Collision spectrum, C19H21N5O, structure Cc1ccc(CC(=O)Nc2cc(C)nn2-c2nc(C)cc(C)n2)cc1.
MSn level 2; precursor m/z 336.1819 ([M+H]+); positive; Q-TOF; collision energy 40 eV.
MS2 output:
**MAJOR (> 30 %)** 204.1252 [C10H14N5+]
**MODERATE (5–30 %)** 105.0709 [C8H9+]	123.0800
**MINOR (≤ 5 %)** 136.0886	187.0991 [C10H11N4+]
